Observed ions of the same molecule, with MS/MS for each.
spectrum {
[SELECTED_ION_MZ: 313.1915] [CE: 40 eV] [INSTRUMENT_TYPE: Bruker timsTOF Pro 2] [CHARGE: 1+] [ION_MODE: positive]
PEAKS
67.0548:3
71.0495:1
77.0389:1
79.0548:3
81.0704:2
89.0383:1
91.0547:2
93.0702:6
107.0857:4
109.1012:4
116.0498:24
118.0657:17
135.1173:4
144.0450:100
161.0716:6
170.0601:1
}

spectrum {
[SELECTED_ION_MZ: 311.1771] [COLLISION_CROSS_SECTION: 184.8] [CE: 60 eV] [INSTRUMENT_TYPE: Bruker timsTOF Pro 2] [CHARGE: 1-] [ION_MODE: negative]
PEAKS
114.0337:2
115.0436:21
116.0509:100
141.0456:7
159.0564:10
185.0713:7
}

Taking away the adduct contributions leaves 312.1842 from 313.1915 as [M+H]+; 312.1844 from 311.1771 as [M-H]-.
Question: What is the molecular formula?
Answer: C19H24N2O2
Question: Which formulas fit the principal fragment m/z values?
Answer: from the [M+H]+ precursor, 161.0716 C9H9N2O+; 144.0450 C9H6NO+; 118.0657 C8H8N+; 116.0498 C8H6N+; 93.0702 C7H9+
Question: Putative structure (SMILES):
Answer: O=C(NC1CCOC2(CCCCC2)C1)c1cccc2[nH]ccc12
